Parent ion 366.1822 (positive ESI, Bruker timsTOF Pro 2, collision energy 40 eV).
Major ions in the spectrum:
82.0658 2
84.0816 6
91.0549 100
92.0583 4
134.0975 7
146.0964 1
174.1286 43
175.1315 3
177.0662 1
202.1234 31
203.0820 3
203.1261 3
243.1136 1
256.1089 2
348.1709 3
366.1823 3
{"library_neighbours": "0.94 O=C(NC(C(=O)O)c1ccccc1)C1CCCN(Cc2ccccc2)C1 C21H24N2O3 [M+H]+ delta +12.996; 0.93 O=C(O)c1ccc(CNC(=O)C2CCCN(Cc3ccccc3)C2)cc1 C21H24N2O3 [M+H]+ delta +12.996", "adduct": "[M+H]+", "candidate_formulas": "C14H29ClN5O2P (+0.5 ppm), C21H23N3O3 (+2.7 ppm), C16H23F4N3O2 (+6.3 ppm), C11H24ClF4N7 (+8.6 ppm); 53 CHNOPSFCl formulas within 10 ppm", "formula": "C21H23N3O3", "fragments": "348.1709 C21H22N3O2+; 203.0820 C11H11N2O2+; 202.1234 C13H16NO+; 174.1286 C12H16N+; 134.0975 C9H12N+; 91.0549 C7H7+; 84.0816 C5H10N+", "neutral_losses": "H2O (water) to 348.1709", "rdbe": "12", "smiles": "O=C1COc2cc(NC(=O)C3CCCN(Cc4ccccc4)C3)ccc2N1"}
